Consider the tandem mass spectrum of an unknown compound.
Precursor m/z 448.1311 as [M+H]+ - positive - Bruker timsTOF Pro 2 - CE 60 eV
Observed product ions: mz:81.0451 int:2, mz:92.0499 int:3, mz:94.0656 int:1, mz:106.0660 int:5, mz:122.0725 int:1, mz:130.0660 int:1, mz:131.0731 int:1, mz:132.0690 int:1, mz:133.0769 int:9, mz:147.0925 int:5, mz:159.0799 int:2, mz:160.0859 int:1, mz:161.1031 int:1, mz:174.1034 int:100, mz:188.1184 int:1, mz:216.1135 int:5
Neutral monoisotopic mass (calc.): 447.1229. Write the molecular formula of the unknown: C21H23Cl2N5O2. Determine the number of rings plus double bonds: 12. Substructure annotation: amide, benzene ring, pyrazole, pyrimidine, aryl chloride. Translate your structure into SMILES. Cc1cc2nc(C)c(CCC(=O)N(C)CC(=O)Nc3ccc(Cl)c(Cl)c3)c(C)n2n1.
